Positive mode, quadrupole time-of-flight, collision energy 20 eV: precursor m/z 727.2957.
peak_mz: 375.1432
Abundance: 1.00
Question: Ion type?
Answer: [2M+Na]+
Question: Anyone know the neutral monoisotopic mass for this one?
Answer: 352.1535
Question: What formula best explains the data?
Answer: C19H20N4O3
